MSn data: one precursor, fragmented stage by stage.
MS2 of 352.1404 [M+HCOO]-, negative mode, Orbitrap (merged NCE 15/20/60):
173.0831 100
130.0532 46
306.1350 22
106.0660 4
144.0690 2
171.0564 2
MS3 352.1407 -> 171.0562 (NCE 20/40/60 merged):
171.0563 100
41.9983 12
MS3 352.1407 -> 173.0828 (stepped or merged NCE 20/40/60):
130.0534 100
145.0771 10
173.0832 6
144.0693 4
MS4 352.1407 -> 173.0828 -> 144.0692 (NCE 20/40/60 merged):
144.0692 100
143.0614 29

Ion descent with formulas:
C18H18N5O3- -(C9H9NO3)-> C9H9N4- -(HN2)-> C9H8N2-
Formula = C17H17N5O
Smiles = Cc1cn(-c2ccc(NC(=O)Nc3ccccc3C)cc2)nn1
Name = DDX3-IN-1
